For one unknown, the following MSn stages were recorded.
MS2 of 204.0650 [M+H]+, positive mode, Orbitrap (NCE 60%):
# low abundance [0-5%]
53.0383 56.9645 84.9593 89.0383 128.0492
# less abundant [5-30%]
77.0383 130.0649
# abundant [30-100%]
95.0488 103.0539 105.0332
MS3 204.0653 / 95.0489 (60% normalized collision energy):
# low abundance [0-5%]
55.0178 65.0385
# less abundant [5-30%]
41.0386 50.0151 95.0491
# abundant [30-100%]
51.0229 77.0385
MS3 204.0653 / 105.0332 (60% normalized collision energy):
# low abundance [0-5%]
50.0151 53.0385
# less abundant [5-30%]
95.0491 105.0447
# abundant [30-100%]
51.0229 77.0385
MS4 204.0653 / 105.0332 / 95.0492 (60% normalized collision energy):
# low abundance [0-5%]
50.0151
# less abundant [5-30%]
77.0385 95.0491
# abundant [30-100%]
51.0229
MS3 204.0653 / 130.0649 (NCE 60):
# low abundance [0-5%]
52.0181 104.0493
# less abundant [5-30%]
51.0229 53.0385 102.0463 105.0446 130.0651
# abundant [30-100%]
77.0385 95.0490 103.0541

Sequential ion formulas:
C11H10NO3+, minus C2H2O3 gives C9H8N+
FORMULA: C11H9NO3
SMILES: Cc1nc(C(=O)O)c(-c2ccccc2)o1
